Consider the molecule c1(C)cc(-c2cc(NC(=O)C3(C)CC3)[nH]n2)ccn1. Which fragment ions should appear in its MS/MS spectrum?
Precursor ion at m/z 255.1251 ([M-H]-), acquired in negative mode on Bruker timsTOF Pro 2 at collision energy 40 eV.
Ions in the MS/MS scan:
strong (>30%): 173.083 [C9H9N4-] 199.062 [C10H7N4O-]
medium (5-30%): 116.051 255.126 [C14H15N4O-]
weak (<5%): 143.060 [C9H7N2-] 172.063
Collision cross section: 165.8
